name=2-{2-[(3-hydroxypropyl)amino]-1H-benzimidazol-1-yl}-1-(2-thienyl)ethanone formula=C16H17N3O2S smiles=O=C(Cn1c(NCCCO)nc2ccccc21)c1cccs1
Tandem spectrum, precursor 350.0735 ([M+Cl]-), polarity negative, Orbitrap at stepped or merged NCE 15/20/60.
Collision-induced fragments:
dominant (over 30%) | 314.0968 [C16H16N3O2S-],172.0509 [C9H6N3O-]
intermediate (5 to 30%) | 230.0930 [C12H12N3O2-],156.0562 [C9H6N3-],146.0715 [C8H8N3-],82.9955 [C4H3S-]
minor (up to 5%) | 174.0668 [C9H8N3O-]
